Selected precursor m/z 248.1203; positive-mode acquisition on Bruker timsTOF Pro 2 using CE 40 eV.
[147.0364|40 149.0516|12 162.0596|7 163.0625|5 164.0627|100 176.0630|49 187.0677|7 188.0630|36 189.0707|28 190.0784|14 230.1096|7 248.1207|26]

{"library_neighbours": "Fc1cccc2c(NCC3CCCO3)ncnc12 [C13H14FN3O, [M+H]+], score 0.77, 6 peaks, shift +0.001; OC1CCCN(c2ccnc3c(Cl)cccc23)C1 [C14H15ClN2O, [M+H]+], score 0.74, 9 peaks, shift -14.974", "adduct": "[M+H]+", "formula": "C13H14FN3O", "precursor_ion": "C13H15FN3O+", "rdbe": "8", "smiles": "n1cnc(N2CCCC2CO)c2cc(F)ccc12"}
